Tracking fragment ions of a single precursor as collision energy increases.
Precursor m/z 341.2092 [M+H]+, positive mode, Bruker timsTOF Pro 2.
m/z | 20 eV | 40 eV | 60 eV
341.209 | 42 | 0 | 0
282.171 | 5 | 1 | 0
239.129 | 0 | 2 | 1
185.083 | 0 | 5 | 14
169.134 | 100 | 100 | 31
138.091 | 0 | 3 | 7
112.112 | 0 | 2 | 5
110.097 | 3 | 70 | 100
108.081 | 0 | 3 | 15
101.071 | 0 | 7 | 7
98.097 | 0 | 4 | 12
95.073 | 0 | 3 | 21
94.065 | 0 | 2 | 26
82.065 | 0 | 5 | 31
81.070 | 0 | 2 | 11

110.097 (C7H12N+) becomes the base peak at high energy, while 169.134 (C9H17N2O+) holds that role at low energy.
- Which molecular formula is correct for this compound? C18H24N6O
- Report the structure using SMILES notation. CNC(=O)CN1CCC(CN(C)c2nc3ccccn3c2C#N)CC1
